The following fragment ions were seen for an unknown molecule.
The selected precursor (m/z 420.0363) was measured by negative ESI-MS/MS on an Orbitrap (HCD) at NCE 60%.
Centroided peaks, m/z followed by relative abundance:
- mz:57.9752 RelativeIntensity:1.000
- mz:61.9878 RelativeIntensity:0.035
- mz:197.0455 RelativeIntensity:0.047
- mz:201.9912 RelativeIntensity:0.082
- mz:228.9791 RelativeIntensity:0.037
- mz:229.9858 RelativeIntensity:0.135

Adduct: [M-H]-
Neutral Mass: 421.0442
Precursor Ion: C22H14NO4S2-
Fragments: 57.9752 CNS-
Formula: C22H15NO4S2
Rdbe: 16
Smiles: O=C(O)c1ccc(-c2ccc(C=C3SC(=S)N(Cc4ccccc4)C3=O)o2)cc1
Name: Leukadherin-1
